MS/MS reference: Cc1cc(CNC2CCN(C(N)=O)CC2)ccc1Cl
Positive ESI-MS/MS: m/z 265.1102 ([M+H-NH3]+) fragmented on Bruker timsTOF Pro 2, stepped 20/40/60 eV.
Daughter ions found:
STRONG [above 30% of base peak]: [139.0316 [C8H8Cl+]]
MEDIUM [5-30%]: [77.0386 [C6H5+]	103.0546 [C8H7+]	104.0624 [C8H8+]	265.1103 [C14H18ClN2O+]]
